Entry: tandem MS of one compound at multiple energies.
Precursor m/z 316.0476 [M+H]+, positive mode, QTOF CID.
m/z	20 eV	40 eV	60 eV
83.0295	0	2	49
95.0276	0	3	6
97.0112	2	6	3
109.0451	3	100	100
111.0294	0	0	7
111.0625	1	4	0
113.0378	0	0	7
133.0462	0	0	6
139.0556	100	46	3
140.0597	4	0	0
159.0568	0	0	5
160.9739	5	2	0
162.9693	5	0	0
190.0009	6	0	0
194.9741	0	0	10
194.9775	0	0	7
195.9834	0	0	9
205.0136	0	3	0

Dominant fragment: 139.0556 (C8H8FO+) at low energy, 109.0451 (C7H6F+) at high energy.
1. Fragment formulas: 139.0556 C8H8FO+; 109.0451 C7H6F+; 83.0295 C5H4F+
2. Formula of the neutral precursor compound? C13H14FNO3S2
3. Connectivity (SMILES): COc1ccc(F)cc1CN(C)S(=O)(=O)c1cccs1
